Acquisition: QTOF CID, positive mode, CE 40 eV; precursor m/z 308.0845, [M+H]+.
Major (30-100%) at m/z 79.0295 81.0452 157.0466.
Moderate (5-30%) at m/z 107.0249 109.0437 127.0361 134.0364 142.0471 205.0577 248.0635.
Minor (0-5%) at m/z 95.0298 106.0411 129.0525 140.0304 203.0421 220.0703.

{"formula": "C14H11F2N3O3", "precursor_ion": "C14H12F2N3O3+", "diagnostic_ions": "109.0437 = fluorobenzyl", "rdbe": "10", "name": "methyl 2-(2,5-difluorophenyl)-2-[(pyrazin-2-yl)formamido]acetate", "smiles": "COC(=O)C(NC(=O)c1cnccn1)c1cc(F)ccc1F"}
